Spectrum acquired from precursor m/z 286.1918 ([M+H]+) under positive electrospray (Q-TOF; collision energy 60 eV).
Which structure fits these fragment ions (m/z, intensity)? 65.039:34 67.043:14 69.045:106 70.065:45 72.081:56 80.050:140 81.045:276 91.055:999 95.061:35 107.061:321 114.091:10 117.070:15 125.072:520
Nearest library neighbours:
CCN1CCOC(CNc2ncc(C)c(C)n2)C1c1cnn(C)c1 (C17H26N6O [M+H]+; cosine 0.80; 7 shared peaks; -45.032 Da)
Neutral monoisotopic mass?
285.1841
Deduce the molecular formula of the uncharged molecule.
C17H23N3O
Write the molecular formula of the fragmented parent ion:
C17H24N3O+
Annotated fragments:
125.072 C6H9N2O+; 107.061 C6H7N2+; 91.055 C7H7+; 81.045 C4H5N2+; 80.050 C5H6N+; 72.081 C4H10N+; 70.065 C4H8N+; 69.045 C3H5N2+
Give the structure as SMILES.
C1COC(Cn2cccn2)CN1CCCc1ccccc1
